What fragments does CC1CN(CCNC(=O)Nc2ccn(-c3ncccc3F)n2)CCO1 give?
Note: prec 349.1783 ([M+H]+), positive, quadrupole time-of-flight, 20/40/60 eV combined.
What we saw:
m/e,int [%]
96.025,6
122.041,3
128.108,9
134.041,5
135.046,5
137.052,3
145.134,13
149.052,16
162.047,2
171.114,2
179.074,5
205.053,100
248.095,16
349.179,38
Ion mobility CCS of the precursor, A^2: 182.4
